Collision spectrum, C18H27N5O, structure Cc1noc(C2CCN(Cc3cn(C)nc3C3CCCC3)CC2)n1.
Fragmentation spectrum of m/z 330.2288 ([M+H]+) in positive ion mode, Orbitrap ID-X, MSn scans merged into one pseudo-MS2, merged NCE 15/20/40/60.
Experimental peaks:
41.0387 <0.08> (C3H5+)
42.0339 <0.08> (C2H4N+)
56.0495 <0.04> (C3H6N+)
65.0386 <0.09> (C5H5+)
67.0541 <0.51> (C5H7+)
68.0495 <0.07> (C4H6N+)
80.0495 <0.03> (C5H6N+)
82.0651 <0.03> (C5H8N+)
97.0760 <0.25> (C5H9N2+)
109.0760 <0.62> (C6H9N2+)
163.1230 <1.00> (C10H15N2+)
